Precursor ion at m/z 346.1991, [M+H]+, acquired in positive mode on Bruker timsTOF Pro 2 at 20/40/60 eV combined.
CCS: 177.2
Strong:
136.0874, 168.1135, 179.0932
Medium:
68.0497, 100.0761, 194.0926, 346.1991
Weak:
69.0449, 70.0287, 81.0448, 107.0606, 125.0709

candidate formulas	C16H23N7O2 (+1.5 ppm), C12H28FN3O7 (+2.0 ppm), C15H27N3O6 (+5.3 ppm), C9H28FN9S2 (+7.3 ppm); 33 CHNOPSFCl formulas within 10 ppm
formula	C16H23N7O2
fragments	194.0926 C9H12N3O2+, 179.0932 C8H11N4O+, 168.1135 C8H14N3O+, 136.0874 C7H10N3+, 68.0497 C4H6N+
diagnostic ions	100.0761 = methylene-morpholinium
smiles	Cc1nc2n(n1)CCCC2NC(=O)N1CCOC(Cn2cccn2)C1
